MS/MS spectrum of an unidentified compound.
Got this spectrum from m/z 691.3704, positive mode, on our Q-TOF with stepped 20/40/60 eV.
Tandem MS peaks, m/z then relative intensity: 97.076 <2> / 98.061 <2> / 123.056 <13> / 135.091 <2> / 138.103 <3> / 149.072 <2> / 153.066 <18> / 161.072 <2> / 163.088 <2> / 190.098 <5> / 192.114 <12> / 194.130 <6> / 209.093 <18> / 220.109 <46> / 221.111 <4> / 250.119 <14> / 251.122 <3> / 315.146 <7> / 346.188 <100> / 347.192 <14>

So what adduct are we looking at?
[2M+H]+
Formula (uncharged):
C17H23N5O3
Functional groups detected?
amide; lactam; pyrazole
Candidate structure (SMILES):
CCc1onc(C)c1NC(=O)C1CC(=O)N(C)C1c1cnn(C)c1C
